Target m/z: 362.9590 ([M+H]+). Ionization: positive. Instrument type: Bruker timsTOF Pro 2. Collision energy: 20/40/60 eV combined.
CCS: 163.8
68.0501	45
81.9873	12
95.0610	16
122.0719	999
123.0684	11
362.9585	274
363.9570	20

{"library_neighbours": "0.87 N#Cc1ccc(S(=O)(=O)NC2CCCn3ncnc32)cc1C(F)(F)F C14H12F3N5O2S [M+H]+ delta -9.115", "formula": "C10H11BrN4O2S2", "precursor_ion": "C10H12BrN4O2S2+", "fragments": "122.0719 C6H8N3+; 68.0501 C4H6N+", "smiles": "O=S(=O)(NC1CCCn2ncnc21)c1sccc1Br"}
